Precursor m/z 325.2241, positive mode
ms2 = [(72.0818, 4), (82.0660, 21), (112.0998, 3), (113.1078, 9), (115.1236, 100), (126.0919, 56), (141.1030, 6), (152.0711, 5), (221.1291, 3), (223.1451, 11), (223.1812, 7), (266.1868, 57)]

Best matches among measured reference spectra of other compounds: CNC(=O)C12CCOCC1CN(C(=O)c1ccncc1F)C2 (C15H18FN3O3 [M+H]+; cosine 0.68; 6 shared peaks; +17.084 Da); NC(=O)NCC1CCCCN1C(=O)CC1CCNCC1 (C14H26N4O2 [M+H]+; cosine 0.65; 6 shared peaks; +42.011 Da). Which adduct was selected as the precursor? [M+H]+. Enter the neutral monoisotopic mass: 324.2161. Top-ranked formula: C16H28N4O3. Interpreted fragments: 266.1868 C14H24N3O2+, 126.0919 C7H12NO+, 115.1236 C6H15N2+. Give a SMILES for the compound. CCN1CCN(C(=O)CC2CCN(C(=O)CC(N)=O)CC2)CC1. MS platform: Bruker timsTOF Pro 2. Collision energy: 40 eV. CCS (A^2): 168.5.
